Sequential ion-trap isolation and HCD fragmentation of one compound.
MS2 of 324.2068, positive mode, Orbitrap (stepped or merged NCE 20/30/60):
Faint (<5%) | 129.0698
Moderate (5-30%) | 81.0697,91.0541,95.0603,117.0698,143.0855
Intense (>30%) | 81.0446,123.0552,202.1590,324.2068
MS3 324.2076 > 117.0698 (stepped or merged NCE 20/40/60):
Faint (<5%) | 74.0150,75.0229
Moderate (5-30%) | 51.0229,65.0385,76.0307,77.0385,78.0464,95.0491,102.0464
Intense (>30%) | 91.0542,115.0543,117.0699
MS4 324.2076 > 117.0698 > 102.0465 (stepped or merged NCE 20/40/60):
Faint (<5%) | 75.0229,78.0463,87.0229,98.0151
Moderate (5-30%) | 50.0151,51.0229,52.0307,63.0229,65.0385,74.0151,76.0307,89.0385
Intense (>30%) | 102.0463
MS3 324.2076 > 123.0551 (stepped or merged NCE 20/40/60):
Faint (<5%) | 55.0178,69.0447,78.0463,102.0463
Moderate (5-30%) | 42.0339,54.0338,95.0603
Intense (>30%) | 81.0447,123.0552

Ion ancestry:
C20H26N3O+ -(C11H17N3O)-> C9H9+ -(CH3)-> C8H6+
C20H26N3O+ -(C14H19N)-> C6H7N2O+
Ionization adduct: [M+H]+. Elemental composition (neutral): C20H25N3O. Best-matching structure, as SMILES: O=C(CCc1ncc[nH]1)N1C2CCC1CC(Cc1ccccc1)C2.
